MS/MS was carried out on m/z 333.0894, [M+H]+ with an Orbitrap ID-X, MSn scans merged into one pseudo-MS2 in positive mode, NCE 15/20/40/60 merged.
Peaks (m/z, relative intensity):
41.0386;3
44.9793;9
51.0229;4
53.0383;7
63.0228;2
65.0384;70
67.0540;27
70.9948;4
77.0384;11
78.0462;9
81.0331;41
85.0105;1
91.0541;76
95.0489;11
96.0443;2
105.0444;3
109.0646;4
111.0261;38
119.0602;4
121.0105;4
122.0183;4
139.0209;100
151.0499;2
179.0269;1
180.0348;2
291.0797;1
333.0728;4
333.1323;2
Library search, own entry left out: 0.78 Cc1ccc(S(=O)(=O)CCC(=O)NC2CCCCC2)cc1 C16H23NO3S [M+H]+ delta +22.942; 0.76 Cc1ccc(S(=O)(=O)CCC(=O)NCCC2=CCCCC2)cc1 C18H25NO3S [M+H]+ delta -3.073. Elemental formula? C16H16N2O4S. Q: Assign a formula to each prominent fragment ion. 139.0209 C7H7OS+; 91.0541 C7H7+; 65.0384 C5H5+. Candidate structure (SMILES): Cc1ccc(S(=O)(=O)c2nc(C)oc2NCc2ccco2)cc1.
